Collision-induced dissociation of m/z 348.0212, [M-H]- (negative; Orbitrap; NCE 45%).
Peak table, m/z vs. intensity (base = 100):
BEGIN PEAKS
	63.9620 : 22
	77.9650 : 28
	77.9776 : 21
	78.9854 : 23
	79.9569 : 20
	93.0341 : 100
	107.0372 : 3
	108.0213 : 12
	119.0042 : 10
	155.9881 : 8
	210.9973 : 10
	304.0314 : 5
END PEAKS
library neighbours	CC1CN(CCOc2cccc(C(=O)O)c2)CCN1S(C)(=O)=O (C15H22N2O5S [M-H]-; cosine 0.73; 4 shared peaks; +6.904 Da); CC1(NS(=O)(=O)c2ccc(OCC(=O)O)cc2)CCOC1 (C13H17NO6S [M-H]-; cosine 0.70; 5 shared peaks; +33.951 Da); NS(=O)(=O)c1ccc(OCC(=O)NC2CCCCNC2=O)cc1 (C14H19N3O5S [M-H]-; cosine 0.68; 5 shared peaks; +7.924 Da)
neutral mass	349.0290
formula	C12H15NO7S2
fragments	119.0042 C3H5NO2S-, 108.0213 C6H4O2-, 93.0341 C6H5O-, 79.9569 O3S-, 78.9854 CH3O2S-, 77.9776 CH2O2S-, 77.9650 NO2S-, 63.9620 O2S-
groups	carboxylic acid; sulfone; phenol; sulfonamide; benzene ring
smiles	CC1(NS(=O)(=O)c2ccc(O)c(C(=O)O)c2)CCS(=O)(=O)C1
